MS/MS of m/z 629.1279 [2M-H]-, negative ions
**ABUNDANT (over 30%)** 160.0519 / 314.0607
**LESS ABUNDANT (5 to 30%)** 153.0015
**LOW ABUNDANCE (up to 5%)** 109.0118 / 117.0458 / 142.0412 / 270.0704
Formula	C15H13N3O3S
Fragments	314.0607 C15H12N3O3S-; 160.0519 C8H6N3O-; 153.0015 C7H5O2S-
Rdbe	11
Smiles	C(=O)(NC(CC(=O)O)c1cccs1)c1cccc2cn[nH]c12
Name	3-[(1H-indazol-7-yl)formamido]-3-(thiophen-2-yl)propanoic acid
Instrument	Bruker timsTOF Pro 2
Collision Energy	stepped 20/40/60 eV
Ccs	235.5
